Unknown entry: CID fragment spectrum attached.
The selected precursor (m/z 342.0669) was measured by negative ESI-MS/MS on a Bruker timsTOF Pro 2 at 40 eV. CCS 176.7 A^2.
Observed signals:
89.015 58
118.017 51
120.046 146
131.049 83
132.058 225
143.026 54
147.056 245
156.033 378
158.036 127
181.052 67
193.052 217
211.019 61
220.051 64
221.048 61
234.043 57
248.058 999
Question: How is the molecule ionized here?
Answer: [M-H]-
Question: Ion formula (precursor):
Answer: C15H12N5O3S-
Question: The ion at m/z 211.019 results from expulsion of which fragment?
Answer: C7H5N3
Question: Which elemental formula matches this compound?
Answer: C15H13N5O3S
Question: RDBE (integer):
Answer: 12
Question: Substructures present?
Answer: aniline nitrogen, sulfonamide, benzene ring, pyridine, pyrazole
Question: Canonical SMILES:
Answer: S(=O)(=O)(Nc1cccc2[nH]ncc12)c1cnc2onc(CC)c2c1
